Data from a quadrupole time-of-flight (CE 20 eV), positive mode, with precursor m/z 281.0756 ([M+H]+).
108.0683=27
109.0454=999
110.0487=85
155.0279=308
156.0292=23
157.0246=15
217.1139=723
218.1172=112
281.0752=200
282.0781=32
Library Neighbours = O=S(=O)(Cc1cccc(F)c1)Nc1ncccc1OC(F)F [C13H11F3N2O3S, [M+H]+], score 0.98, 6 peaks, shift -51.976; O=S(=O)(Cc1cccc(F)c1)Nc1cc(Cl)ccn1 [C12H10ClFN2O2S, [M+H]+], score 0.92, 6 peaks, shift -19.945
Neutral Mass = 280.0682
Candidate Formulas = C13H13FN2O2S (+0.5 ppm), C10H14F2N2O3S (-3.6 ppm), C8H13F5N2OS (+5.2 ppm), C10H12ClF3N4 (-6.9 ppm); 41 CHNOPSFCl formulas within 10 ppm
Formula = C13H13FN2O2S
Fragments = 155.0279 C6H7N2OS+, 109.0454 C7H6F+
Rdbe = 8
Smiles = Cc1cccc(NS(=O)(=O)Cc2cccc(F)c2)n1
